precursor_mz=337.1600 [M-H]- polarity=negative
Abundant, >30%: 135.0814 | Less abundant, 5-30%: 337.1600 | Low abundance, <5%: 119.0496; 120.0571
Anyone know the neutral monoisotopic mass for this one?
338.1664
Molecular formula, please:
C17H26N2O3S
Inferred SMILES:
CC(C)c1ccc(OCCNS(=O)(=O)N2CC3CCC2C3)cc1
Identify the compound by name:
N-{2-[4-(propan-2-yl)phenoxy]ethyl}-2-azabicyclo[2.2.1]heptane-2-sulfonamide
Instrument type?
Bruker timsTOF Pro 2
CE:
20/40/60 eV combined
Collision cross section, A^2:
189.6
